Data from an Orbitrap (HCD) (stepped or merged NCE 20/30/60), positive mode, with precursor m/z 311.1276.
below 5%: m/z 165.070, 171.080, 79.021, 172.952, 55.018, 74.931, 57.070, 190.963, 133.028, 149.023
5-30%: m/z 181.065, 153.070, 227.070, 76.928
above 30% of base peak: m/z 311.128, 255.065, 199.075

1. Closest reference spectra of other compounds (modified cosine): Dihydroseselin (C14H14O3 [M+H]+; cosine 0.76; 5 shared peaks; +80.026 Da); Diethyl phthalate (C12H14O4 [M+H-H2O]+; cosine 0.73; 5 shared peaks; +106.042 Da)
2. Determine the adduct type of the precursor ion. [M+H]+
3. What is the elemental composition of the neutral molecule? C19H18O4
4. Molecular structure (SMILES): CCCCOc1ccc(-c2cc3ccc(O)cc3oc2=O)cc1
